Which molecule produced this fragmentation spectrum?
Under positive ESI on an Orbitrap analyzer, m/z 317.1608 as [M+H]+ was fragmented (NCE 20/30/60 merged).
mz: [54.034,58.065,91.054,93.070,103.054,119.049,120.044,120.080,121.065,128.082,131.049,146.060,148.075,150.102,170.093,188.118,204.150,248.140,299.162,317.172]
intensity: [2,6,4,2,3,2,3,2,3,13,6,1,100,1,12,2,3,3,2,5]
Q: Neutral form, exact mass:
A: 316.1535
Q: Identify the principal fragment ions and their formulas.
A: 170.093 C7H12N3O2+, 148.075 C9H10NO+, 131.049 C9H7O+, 128.082 C5H10N3O+, 58.065 C3H8N+
Q: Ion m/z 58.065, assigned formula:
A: C3H8N+
Q: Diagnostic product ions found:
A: 91.054 = benzyl/tropylium
Q: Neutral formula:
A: C16H20N4O3
Q: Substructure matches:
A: amide; secondary amine; benzene ring
Q: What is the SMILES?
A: CC(=O)NC(C)(C)c1noc(C2NCCOc3ccccc32)n1
